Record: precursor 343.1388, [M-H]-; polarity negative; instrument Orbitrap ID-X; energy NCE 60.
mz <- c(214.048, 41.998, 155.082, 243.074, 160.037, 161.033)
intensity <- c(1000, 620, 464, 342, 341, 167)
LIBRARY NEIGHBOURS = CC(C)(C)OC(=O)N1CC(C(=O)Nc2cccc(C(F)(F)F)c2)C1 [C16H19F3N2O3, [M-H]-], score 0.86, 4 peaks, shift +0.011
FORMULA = C15H19F3N4O2
FRAGMENTS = 161.033 C6H4F3N2-; 41.998 CNO-
GROUPS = lactam, urea, pyridine, piperazine, trifluoromethyl
SMILES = CC(C)CNC(=O)N1CCN(c2ccnc(C(F)(F)F)c2)C(=O)C1
